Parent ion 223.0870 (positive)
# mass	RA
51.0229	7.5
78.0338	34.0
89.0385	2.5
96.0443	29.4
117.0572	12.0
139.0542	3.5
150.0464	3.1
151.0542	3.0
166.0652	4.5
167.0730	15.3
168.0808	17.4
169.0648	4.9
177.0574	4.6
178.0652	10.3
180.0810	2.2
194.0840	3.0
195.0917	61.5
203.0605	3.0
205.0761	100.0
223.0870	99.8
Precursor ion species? [M+H]+
Monoisotopic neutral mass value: 222.0793
Which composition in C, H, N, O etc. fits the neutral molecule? C14H10N2O
Product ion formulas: 205.0761 C14H9N2+; 195.0917 C13H11N2+; 178.0652 C13H8N+; 177.0574 C13H7N+; 117.0572 C8H7N+; 78.0338 C5H4N+
What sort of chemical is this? Indoles and derivatives / Indolines
Top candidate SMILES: c1ccc(C=C2C(=O)Nc3ccccc32)nc1
Which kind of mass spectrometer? Orbitrap ID-X, MSn scans merged into one pseudo-MS2
CE: NCE 20/40/45/60 merged
